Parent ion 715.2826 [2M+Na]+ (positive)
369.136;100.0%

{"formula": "C17H22N4O2S", "instrument": "Bruker timsTOF Pro 2", "collision_energy": "20/40/60 eV combined", "ccs": "250.4"}
